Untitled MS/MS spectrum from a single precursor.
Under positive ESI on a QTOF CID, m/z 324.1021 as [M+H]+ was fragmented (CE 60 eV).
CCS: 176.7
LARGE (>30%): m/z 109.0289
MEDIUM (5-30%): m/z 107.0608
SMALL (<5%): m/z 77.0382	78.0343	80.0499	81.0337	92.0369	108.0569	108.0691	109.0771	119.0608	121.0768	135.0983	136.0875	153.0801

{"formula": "C14H17N3O4S", "smiles": "Cc1ccoc1C(=O)N1CCS(=O)(=O)CC1c1cnn(C)c1"}
